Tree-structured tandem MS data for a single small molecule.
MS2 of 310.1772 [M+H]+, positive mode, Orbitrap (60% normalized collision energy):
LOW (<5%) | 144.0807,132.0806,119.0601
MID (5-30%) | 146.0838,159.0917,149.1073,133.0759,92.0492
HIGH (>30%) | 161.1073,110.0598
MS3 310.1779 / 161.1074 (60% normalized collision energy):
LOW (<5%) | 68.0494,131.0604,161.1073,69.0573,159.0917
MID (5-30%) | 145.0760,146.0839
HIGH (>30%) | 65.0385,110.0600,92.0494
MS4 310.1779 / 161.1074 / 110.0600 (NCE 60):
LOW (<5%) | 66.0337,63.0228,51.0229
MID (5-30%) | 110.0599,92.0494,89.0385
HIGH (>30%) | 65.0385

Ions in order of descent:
C16H20N7+, minus C6H7N5 gives C10H13N2+
Determine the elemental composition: C16H19N7
Which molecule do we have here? 9-methyl-N-{[2-(pyrrolidin-1-yl)pyridin-3-yl]methyl}-9H-purin-6-amine
Proposed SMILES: Cn1cnc2c(NCc3cccnc3N3CCCC3)ncnc21
